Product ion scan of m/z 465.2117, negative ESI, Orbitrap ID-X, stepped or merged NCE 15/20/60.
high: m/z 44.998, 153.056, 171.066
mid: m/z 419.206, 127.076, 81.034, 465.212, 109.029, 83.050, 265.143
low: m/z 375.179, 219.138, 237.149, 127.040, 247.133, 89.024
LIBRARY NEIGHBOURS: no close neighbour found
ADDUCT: [M+HCOO]-
NEUTRAL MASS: 420.2148
FORMULA: C23H32O7
NP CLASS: Terpenoids / Sesquiterpenoids / Drimane sesquiterpenoids
NAME: threo-6'-Hydroxyustusolate C
SMILES: CC(O)C(O)C=CC=CC(=O)OC1C=C2COC(=O)C2(O)C2(C)CCCC(C)(C)C12
MAIN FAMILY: Trichocomaceae
